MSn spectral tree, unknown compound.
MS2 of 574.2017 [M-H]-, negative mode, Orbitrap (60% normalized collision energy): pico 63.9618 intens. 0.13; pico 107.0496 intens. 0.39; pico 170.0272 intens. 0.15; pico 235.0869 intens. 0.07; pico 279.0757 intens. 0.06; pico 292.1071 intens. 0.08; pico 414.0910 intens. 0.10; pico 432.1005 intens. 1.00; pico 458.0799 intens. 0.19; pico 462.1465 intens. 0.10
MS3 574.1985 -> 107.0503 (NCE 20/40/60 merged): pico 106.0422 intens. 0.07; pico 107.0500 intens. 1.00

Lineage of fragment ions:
C31H32N3O6S- -(C24H25N3O5S)-> C7H7O-
FORMULA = C31H33N3O6S
CLASS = Benzene and substituted derivatives / Benzenesulfonamides
SMILES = COc1cc(C(=O)NS(=O)(=O)c2ccccc2C)ccc1Cc1cn(C)c2ccc(NC(=O)OC3CCCC3)cc12
NAME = zafirlukast
